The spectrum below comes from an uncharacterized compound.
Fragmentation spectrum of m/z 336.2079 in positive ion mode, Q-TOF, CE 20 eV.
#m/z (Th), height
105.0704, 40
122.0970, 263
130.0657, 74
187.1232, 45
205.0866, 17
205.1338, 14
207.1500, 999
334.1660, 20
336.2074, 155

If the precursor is [M+H]+, then M = 336.2079 - 1.0073 = 335.2006 Da.
Even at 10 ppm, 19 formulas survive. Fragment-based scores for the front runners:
C18H26FN3O2 -0.8 ppm, 98%
C21H25N3O +2.6 ppm, 98%
C18H29N3OS -7.5 ppm, 98%
Coverage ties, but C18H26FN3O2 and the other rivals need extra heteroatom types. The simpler C21H25N3O is right (+2.6 ppm; RDBE 11).
Subformula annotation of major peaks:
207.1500 C12H19N2O+, loss of C9H7N
187.1232 C12H15N2+, loss of C9H11NO
130.0657 C9H8N+, loss of C12H18N2O
122.0970 C8H12N+, loss of C13H14N2O
105.0704 C8H9+, loss of C13H17N3O
Explained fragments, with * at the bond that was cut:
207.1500 *N(CC)CC(=O)NCCc1ccccc1
187.1232 *CN(CC)C(C)c1ccc(C#N)cc1
130.0657 *C(C)c1ccc(C#N)cc1
122.0970 *NCCc1ccccc1
Assigned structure CCN(CC(=O)NCCc1ccccc1)C(C)c1ccc(C#N)cc1; molecular formula C21H25N3O.
